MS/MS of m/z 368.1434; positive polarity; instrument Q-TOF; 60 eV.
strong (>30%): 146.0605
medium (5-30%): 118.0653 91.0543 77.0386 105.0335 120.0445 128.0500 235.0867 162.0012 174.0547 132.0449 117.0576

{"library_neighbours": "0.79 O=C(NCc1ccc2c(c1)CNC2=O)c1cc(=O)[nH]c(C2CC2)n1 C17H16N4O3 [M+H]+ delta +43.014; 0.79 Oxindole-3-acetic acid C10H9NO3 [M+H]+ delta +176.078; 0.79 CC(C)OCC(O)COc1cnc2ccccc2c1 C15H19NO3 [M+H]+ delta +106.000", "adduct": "[M+H]+", "candidate_formulas": "C20H21N3O2S (+1.8 ppm), C13H22FN3O8 (-8.1 ppm), C17H23Cl2N5 (+8.4 ppm), C18H20F3N3S (+8.5 ppm); 86 CHNOPSFCl formulas within 10 ppm", "formula": "C20H21N3O2S", "fragments": "235.0867 C15H11N2O+, 162.0012 C8H4NOS+, 91.0543 C7H7+, 77.0386 C6H5+", "diagnostic_ions": "77.0386 = phenyl", "smiles": "S(c1nc2ccccc2c(=O)n1-c1ccc(C)cc1)C(C)C(=O)N(C)C"}
